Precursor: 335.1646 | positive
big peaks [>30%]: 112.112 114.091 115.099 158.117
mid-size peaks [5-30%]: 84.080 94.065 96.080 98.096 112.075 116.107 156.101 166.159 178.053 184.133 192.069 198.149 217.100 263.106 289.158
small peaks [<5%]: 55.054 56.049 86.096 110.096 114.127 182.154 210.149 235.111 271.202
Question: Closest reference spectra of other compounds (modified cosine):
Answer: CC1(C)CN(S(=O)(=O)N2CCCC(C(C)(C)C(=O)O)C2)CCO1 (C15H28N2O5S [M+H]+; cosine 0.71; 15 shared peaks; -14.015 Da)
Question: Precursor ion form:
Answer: [M+H]+
Question: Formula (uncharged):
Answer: C14H26N2O5S
Question: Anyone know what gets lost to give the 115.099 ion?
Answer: C8H14NO4S
Question: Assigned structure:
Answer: CC1(C)CCN(S(=O)(=O)N2CCOC(C)(C)C2)C(C(=O)O)C1
Question: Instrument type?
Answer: Orbitrap ID-X
Question: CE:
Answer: NCE 30
